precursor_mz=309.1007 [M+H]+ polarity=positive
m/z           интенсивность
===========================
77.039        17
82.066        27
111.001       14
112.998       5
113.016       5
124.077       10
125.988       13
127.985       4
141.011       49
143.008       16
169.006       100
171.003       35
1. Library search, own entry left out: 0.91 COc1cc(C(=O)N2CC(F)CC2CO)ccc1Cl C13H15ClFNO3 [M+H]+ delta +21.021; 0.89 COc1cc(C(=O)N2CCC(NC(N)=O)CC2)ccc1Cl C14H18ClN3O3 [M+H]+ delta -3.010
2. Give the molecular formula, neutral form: C15H17ClN2O3
3. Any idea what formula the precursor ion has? C15H18ClN2O3+
4. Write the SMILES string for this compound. COc1cc(C(=O)NCCc2c(C)noc2C)ccc1Cl
5. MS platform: Bruker timsTOF Pro 2
6. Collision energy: 40 eV
7. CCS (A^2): 173.1
